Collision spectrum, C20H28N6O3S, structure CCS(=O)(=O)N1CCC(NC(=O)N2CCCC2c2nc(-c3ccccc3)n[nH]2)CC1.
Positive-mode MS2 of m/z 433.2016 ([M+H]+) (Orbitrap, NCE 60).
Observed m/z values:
[70.065,658] [C4H8N+]
[84.080,23] [C5H10N+]
[95.060,28] [C5H7N2+]
[104.049,32]
[146.071,999] [C8H8N3+]
[185.094,20]
[196.087,38] [C12H10N3+]
[198.102,305] [C12H12N3+]
[241.108,40] [C13H13N4O+]
